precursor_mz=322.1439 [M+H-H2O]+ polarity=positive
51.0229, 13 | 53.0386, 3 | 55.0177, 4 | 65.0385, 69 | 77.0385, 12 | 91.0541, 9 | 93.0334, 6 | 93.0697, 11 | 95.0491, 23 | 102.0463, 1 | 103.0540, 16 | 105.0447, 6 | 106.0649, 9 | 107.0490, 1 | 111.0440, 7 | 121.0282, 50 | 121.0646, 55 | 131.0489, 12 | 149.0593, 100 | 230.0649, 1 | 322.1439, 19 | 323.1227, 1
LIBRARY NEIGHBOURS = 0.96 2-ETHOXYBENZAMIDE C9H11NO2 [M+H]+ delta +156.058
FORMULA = C20H21NO4
FRAGMENTS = 149.0593 C9H9O2+, 121.0646 C8H9O+, 65.0385 C5H5+
DIAGNOSTIC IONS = 77.0385 = phenyl
SMILES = CCOc1ccccc1C(=O)NCC(C)(O)c1cc2ccccc2o1
INSTRUMENT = Orbitrap ID-X, MSn scans merged into one pseudo-MS2
COLLISION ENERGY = NCE 20/30/40/60 merged
